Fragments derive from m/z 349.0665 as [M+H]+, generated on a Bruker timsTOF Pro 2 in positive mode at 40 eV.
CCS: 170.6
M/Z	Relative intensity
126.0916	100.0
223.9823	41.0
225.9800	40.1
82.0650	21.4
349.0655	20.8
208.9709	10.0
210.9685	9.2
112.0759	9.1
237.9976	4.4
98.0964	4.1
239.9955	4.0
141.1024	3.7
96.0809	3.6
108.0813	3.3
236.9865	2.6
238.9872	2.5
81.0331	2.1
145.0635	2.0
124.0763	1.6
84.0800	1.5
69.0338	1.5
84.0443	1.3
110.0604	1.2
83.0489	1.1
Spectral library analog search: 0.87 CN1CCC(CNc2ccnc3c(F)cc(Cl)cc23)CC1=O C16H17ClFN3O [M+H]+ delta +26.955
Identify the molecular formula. C15H17BrN4O
Assign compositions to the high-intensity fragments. 237.9976 C9H9BrN3+, 223.9823 C8H7BrN3+, 208.9709 C8H6BrN2+, 141.1024 C7H13N2O+, 126.0916 C7H12NO+, 112.0759 C6H10NO+, 98.0964 C6H12N+, 82.0650 C5H8N+
RDB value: 9
Which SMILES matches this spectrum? CN1CCC(CNc2ccnc3cc(Br)cnc23)CC1=O
Identified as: 4-{[(7-bromo-1,5-naphthyridin-4-yl)amino]methyl}-1-methylpiperidin-2-one
